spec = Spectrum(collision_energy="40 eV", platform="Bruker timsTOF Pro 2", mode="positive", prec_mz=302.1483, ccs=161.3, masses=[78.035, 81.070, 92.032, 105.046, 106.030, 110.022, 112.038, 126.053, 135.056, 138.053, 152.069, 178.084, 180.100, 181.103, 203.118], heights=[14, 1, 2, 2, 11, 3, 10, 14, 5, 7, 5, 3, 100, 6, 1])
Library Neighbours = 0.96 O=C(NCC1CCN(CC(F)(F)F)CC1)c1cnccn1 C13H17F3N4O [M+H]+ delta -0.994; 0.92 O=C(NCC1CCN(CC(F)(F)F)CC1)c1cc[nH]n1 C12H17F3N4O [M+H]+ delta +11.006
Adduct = [M+H]+
Neutral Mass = 301.1402
Formula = C14H18F3N3O
Fragments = 180.100 C8H13F3N+, 138.053 C5H7F3N+, 126.053 C4H7F3N+, 112.038 C3H5F3N+, 106.030 C6H4NO+
Name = N-{[1-(2,2,2-trifluoroethyl)piperidin-4-yl]methyl}pyridine-2-carboxamide
Smiles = FC(F)(F)CN1CCC(CNC(=O)c2ccccn2)CC1
